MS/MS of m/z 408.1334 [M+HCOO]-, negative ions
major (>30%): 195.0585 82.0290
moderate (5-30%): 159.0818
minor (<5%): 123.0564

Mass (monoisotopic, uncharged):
363.1350
Based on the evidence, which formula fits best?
C18H22ClN3O3
Precursor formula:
C19H23ClN3O5-
For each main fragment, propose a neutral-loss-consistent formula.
195.0585 C11H12ClO-; 159.0818 C11H11O-; 123.0564 C6H7N2O-; 82.0290 C4H4NO-
SMILES:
Cc1cc(CNC(=O)NCC2(c3ccc(Cl)cc3)CCOCC2)no1
Instrument:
Bruker timsTOF Pro 2
CE:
40 eV
CCS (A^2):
208.4
